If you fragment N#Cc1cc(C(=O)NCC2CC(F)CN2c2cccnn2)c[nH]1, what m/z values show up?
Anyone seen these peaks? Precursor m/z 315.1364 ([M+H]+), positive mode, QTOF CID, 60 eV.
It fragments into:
30-100% at m/z 119.0244 [C6H3N2O+] / 160.0873 [C9H10N3+] / 180.0933 [C9H11FN3+].
5-30% at m/z 80.0494 [C5H6N+] / 82.0652 [C5H8N+] / 91.0293 [C5H3N2+] / 120.0557 [C6H6N3+] / 132.0563.
